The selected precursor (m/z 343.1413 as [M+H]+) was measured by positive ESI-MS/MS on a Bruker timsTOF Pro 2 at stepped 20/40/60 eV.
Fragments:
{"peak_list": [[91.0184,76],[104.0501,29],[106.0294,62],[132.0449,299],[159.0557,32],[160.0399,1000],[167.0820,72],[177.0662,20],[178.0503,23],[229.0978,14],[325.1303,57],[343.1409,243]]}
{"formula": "C17H18N4O4", "groups": "amide, benzene ring, pyrazole", "smiles": "Cc1nc2c(C(=O)NC3COCC3Oc3cnn(C)c3)cccc2o1"}
